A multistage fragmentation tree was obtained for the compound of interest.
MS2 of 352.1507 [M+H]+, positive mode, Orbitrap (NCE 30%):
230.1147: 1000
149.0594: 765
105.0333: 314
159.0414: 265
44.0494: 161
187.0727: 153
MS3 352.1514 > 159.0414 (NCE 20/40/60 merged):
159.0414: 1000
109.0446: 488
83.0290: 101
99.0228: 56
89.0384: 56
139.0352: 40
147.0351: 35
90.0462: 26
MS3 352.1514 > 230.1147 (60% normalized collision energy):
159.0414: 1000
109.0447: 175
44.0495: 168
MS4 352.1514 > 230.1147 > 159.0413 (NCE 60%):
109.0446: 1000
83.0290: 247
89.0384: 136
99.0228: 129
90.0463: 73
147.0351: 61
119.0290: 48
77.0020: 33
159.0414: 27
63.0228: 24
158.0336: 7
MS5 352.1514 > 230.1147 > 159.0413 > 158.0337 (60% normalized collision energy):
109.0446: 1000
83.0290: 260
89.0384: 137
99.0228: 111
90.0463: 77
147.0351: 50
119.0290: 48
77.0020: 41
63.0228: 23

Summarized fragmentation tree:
C19H21F3NO2+ -(C11H15NO2)-> C8H6F3+
C19H21F3NO2+ -(C7H6O2)-> C12H15F3N+ -(C4H9N)-> C8H6F3+ -(H)-> C8H5F3+
Formula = C19H20F3NO2
Name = benfluorex
Smiles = CC(Cc1cccc(C(F)(F)F)c1)NCCOC(=O)c1ccccc1
